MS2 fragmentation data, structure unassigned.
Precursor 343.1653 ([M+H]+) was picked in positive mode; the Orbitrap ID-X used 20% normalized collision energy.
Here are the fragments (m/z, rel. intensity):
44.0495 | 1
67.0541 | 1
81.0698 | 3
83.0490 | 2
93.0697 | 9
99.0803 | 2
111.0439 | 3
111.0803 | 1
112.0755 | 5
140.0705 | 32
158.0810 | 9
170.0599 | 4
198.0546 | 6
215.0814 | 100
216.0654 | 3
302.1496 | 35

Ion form [M+H]+; neutral M computed as 343.1653 - 1.0073 = 342.1580.
5 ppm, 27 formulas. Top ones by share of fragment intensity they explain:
C10H24FN6O4P -0.1 ppm, 84%
C19H22N2O4 +0.2 ppm, 84%
C11H24ClFN6O3 -0.6 ppm, 62%
C9H20F2N8O4 +1.4 ppm, 82%
Rather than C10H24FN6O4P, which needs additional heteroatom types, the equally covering C19H22N2O4 is selected (+0.2 ppm, RDBE 10).
Can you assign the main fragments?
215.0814 C12H11N2O2+, loss of C7H12O2
198.0546 C12H8NO2+, loss of C7H15NO2
158.0810 C7H12NO3+, loss of C12H11NO
140.0705 C7H10NO2+, loss of C12H13NO2
93.0697 C7H9+, loss of C12H14N2O4
Note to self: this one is O=C(NC1(CCO)CCOCC1)c1noc2c1CCc1ccccc1-2, C19H22N2O4.
